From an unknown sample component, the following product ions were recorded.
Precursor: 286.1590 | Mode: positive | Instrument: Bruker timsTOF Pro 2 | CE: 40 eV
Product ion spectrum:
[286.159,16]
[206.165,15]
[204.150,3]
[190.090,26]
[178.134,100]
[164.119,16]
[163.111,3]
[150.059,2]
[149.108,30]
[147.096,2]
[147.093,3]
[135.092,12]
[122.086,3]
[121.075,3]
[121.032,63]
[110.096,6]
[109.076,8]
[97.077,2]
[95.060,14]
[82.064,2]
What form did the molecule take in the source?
[M+H]+
Major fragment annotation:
190.090 C8H16NO2S+, 178.134 C10H16N3+, 164.119 C9H14N3+, 149.108 C9H13N2+, 121.032 C4H9O2S+
What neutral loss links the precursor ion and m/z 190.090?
C5H8N2
Which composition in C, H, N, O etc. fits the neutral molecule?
C13H23N3O2S
Connectivity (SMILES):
C1(c2cc(C)[nH]n2)CCCN(CCCS(C)(=O)=O)C1
